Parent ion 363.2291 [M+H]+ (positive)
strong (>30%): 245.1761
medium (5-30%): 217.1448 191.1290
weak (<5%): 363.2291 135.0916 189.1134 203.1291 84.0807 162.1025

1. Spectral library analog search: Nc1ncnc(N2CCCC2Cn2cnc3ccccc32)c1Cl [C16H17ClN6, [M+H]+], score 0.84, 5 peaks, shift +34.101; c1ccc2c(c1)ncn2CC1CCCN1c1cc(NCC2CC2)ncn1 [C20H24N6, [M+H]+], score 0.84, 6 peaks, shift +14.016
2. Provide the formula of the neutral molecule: C21H26N6
3. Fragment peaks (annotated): 245.1761 C14H21N4+, 217.1448 C12H17N4+, 191.1290 C10H15N4+
4. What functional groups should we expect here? benzene ring, piperidine, pyrrolidine, imidazole, pyrimidine
5. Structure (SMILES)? c1ccc2c(c1)ncn2CC1CCCN1c1cc(N2CCCCC2)ncn1
6. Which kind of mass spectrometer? Orbitrap ID-X, MSn scans merged into one pseudo-MS2
7. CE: NCE 20/30/40/60 merged
